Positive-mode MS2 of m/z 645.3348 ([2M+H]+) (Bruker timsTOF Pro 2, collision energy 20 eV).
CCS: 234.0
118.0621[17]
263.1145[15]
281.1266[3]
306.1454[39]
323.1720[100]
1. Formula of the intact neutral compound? C15H22N4O4
2. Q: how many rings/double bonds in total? 7
3. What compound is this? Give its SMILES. CC(C)OCc1cccc(CNC(=O)NC(C(N)=O)C(N)=O)c1
